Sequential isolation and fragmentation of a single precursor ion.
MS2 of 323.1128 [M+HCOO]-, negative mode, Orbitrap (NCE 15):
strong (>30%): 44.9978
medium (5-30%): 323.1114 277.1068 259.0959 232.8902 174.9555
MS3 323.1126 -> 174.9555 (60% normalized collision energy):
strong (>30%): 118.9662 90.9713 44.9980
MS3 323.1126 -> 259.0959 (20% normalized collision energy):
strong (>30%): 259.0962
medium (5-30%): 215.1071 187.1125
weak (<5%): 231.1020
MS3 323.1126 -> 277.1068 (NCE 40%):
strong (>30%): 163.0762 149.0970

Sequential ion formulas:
C16H19O7- -(CH4O3)-> C15H15O4-
C16H19O7- -(CH2O2)-> C15H17O5-
1. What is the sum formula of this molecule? C15H18O5
2. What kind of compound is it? Organoheterocyclic compounds / Benzopyrans
3. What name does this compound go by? dictamdiol A
4. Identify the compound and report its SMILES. OC1CCC2(C)C(=C1C)C(O)C(=O)OC2c1ccoc1
5. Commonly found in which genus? Dictamnus
